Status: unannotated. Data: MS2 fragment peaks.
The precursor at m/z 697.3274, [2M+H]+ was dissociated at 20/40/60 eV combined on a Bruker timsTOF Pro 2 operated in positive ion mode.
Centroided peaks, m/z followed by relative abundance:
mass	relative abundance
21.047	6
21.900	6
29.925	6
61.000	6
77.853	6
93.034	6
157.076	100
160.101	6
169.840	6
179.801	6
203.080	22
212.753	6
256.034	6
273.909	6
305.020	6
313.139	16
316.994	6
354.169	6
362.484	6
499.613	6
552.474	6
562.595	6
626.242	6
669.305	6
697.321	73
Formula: C20H20N4O2
Smiles: CNC(=O)C1CN(Cc2ccn(-c3ccccc3)n2)c2ccccc2O1
